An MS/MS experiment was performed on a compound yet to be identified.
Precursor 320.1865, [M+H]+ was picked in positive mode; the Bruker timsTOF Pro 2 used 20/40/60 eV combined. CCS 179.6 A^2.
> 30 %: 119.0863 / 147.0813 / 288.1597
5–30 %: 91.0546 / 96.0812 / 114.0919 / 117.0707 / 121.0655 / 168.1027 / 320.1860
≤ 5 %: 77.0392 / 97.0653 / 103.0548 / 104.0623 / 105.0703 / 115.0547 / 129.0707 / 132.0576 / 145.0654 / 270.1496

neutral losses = CH4O (methanol) to 288.1597
formula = C18H25NO4
smiles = COC1(CO)CCN(C(=O)C2CCc3cc(C)ccc3O2)CC1
name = [4-methoxy-1-(6-methyl-3,4-dihydro-2H-1-benzopyran-2-carbonyl)piperidin-4-yl]methanol
